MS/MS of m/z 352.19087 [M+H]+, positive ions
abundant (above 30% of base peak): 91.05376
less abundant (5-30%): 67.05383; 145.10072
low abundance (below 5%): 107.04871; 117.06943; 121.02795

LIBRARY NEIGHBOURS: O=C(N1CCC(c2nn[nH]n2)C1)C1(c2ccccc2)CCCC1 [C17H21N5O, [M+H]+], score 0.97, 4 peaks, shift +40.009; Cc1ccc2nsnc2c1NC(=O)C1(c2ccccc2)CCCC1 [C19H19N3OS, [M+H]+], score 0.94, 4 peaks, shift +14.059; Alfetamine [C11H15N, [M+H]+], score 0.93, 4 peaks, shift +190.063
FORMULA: C22H25NO3
FRAGMENTS: 145.10072 C11H13+; 91.05376 C7H7+; 67.05383 C5H7+
CLASS: Benzene and substituted derivatives / Phenylacetamides
SMILES: CC(NC(=O)C1(c2ccccc2)CCCC1)C1COc2ccccc2O1
INSTRUMENT: Orbitrap ID-X
COLLISION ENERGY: NCE 60
